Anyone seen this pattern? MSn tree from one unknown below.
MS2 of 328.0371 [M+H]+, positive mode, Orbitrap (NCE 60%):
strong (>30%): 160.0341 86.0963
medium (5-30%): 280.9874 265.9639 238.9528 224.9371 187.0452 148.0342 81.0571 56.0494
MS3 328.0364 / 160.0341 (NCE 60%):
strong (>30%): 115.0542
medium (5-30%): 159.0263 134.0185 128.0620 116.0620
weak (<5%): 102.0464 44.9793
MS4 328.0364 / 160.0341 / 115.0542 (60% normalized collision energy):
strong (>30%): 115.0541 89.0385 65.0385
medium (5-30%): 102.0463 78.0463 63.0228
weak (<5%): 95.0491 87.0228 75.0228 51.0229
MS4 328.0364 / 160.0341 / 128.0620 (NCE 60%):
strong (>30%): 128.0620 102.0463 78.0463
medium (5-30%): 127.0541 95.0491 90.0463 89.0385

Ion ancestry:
C14H19BrNOS+, minus C4H11BrNO gives C10H8S+, minus CHS gives C9H7+
C14H19BrNOS+, minus C4H11BrNO gives C10H8S+, minus S gives C10H8+
Write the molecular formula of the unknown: C14H18BrNOS. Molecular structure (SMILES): CCN(CC)CC(O)c1cc2cc(Br)ccc2s1.
